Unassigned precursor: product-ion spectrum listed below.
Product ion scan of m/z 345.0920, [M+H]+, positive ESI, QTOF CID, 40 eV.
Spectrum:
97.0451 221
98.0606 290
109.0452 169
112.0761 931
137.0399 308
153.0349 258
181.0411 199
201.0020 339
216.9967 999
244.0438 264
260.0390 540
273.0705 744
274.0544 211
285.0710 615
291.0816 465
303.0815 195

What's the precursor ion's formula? C14H18FN2O5S+
Q: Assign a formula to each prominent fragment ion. 285.0710 C12H14FN2O3S+; 273.0705 C11H14FN2O3S+; 260.0390 C10H11FNO4S+; 216.9967 C8H6FO4S+; 112.0761 C6H10NO+
Composition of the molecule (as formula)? C14H17FN2O5S
Functional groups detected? carboxylic acid; lactam; sulfonamide; benzene ring; aryl fluoride
Compound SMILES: Cc1cc(C(=O)O)c(F)c(S(=O)(=O)N2CCC(=O)N(C)CC2)c1
